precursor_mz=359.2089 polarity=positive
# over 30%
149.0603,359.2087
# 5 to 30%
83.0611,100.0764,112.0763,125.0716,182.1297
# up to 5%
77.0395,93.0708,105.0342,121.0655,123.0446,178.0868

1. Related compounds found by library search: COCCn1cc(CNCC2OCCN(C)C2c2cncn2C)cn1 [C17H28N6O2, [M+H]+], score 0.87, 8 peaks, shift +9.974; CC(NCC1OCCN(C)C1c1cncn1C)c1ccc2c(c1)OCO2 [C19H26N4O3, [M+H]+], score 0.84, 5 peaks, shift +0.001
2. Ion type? [M+H]+
3. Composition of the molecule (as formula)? C19H26N4O3
4. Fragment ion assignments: 149.0603 C9H9O2+; 112.0763 C6H10NO+; 83.0611 C4H7N2+
5. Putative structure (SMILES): CN1CCOC(CNCc2ccc3c(c2)OCCO3)C1c1cncn1C
6. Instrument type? Bruker timsTOF Pro 2
7. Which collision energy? stepped 20/40/60 eV
8. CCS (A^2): 177.8
